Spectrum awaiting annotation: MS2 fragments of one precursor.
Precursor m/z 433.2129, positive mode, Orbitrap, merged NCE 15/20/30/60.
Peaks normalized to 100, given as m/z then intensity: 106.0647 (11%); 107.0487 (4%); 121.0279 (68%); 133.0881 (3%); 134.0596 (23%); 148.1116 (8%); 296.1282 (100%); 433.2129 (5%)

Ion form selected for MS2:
[M+H]+
Suggest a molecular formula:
C26H28N2O4
Molecular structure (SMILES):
c1cccc(OCC)c1NC(=O)c1ccc(OCC(=O)Nc2ccccc2C(C)C)cc1
